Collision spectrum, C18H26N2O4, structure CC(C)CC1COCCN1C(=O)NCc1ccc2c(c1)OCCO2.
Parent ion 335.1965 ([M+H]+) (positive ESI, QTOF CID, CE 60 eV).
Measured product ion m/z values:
strong (>30%): 123.0447 [C7H7O2+] 149.0603 [C9H9O2+]
medium (5-30%): 77.0395 [C6H5+] 91.0553 [C7H7+] 93.0706 [C7H9+] 103.0548 [C8H7+] 105.0341 [C7H5O+] 121.0656 [C8H9O+] 131.0499 [C9H7O+]
Ion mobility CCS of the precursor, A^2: 182.3
